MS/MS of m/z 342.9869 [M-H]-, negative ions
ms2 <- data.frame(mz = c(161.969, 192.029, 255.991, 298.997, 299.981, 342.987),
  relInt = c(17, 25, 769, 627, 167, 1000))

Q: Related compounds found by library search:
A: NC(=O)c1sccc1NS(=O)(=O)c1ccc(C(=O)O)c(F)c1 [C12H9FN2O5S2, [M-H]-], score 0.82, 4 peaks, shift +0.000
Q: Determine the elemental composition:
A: C12H9FN2O5S2
Q: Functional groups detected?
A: carboxylic acid; amide; sulfonamide; benzene ring; thiophene; aryl fluoride
Q: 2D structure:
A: NC(=O)c1sccc1NS(=O)(=O)c1cc(F)cc(C(=O)O)c1
Q: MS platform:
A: Bruker timsTOF Pro 2
Q: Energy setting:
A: 20 eV
Q: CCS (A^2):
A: 167.3
